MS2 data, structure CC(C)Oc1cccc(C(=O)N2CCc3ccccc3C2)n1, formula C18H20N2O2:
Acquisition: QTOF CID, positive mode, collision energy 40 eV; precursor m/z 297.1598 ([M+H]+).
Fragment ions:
66.034 3 C4H4N+
94.029 100 C5H4NO+
112.040 5
115.055 7 C9H7+
117.070 20 C9H9+
122.024 34 C6H4NO2+
132.081 5 C9H10N+
134.097 8 C9H12N+
CCS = 175.6
